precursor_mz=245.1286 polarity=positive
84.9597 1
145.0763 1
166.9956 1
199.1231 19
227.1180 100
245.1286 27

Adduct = [M+H]+
Formula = C14H16N2O2
Fragments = 227.1180 C14H15N2O+; 199.1231 C13H15N2+
Neutral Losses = H2O (water) to 227.1180; CH2O2 (formic acid (or H2O + CO)) to 199.1231
Smiles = C1CCC(C(=O)O)C(c2nc3ccccc3[nH]2)C1
Instrument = Orbitrap ID-X
Collision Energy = 30% (normalized)
